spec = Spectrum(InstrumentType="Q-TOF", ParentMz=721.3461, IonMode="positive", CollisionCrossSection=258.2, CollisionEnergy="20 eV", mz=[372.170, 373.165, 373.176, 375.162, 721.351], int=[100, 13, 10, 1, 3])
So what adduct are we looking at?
[2M+Na]+
Which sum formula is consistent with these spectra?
C21H23N3O2
